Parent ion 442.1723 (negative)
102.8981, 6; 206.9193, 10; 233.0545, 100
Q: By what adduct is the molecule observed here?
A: [M+HCOO]-
Q: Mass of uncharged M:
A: 397.1726
Q: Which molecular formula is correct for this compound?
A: C18H22F3N5O2
Q: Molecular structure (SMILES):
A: c1nnc(C2CCCN(CC(=O)Nc3ccc(OC(F)(F)F)cc3)C2)n1CC
Q: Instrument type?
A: Bruker timsTOF Pro 2
Q: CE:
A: 60 eV
Q: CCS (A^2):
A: 279.7
